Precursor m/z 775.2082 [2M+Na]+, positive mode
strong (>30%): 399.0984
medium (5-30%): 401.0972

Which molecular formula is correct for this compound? C18H20N2O5S
MS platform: Bruker timsTOF Pro 2
Energy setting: 20 eV
Collision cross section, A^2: 278.2
